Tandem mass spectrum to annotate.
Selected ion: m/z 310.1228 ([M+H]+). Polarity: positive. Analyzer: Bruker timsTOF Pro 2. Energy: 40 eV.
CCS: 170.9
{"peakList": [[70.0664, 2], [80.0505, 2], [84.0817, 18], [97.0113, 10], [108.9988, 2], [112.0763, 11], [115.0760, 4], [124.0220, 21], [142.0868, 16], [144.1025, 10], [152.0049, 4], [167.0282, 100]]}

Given [M+H]+, one obtains M = 310.1228 - 1.0073 = 309.1155 Da.
Within 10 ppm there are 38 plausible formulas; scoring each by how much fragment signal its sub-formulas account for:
C14H19N3O3S +2.6 ppm, 98%
C13H21ClFNO4 +3.9 ppm, 82%
C8H20N7O2PS +6.0 ppm, 99%
C9H17F2N7OS -9.1 ppm, 84%
Parsimony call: C14H19N3O3S (+2.6 ppm, RDBE 7) beats C8H20N7O2PS, which covers the fragments equally but needs more heteroatom kinds.
Product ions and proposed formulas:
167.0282 C7H7N2OS+, loss of C7H13NO2
152.0049 C6H4N2OS+, loss of C8H16NO2
144.1025 C7H14NO2+, loss of C7H6N2OS
142.0868 C7H12NO2+, loss of C7H8N2OS
124.0220 C6H6NS+, loss of C8H14N2O3
115.0760 C6H11O2+, loss of C8H9N3OS
112.0763 C6H10NO+, loss of C8H10N2O2S
84.0817 C5H10N+, loss of C9H10N2O3S; tetrahydropyridinium (piperidine type)
For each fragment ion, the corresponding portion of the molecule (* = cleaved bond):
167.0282 *C(=O)Nc1ccc(SC)cn1
152.0049 *Sc1ccc(NC(*)=O)nc1
144.1025 *N1CCCC(C(=O)OC)C1
142.0868 *N1CCCC(C(=O)OC)C1
The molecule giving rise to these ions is COC(=O)C1CCCN(C(=O)Nc2ccc(SC)cn2)C1 (C14H19N3O3S).
